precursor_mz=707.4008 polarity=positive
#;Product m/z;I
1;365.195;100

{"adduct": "[2M+Na]+", "formula": "C19H26N4O2", "precursor_ion": "C38H52N8NaO4+", "instrument": "Bruker timsTOF Pro 2", "collision_energy": "stepped 20/40/60 eV", "ccs": "253.6"}
